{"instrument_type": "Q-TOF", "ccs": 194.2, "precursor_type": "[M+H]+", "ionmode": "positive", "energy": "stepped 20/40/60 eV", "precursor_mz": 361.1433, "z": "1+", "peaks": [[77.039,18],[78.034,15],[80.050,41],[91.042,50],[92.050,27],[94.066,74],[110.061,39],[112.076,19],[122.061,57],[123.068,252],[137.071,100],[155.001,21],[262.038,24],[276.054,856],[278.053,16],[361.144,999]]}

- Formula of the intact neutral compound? C18H21ClN4O2
- Elucidated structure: COc1cc(CNc2ncc(C(=O)N3CCCCC3)cc2Cl)ccn1
